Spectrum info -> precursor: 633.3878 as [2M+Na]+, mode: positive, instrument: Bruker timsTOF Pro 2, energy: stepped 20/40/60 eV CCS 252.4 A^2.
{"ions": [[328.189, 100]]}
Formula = C18H27NO3
Fragments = 328.189 C18H27NNaO3+
